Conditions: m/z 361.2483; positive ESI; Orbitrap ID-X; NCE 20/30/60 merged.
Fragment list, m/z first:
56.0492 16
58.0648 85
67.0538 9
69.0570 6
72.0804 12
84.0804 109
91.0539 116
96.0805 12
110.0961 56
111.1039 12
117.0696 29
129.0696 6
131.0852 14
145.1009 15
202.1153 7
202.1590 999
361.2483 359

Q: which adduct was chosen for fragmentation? [M+H]+
Formula: C21H32N2O3
Predicted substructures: carboxylic acid, amide, tertiary amine, benzene ring, piperidine
Annotated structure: CCC(C)C(NC(=O)C(C)N1CCC(Cc2ccccc2)CC1)C(=O)O
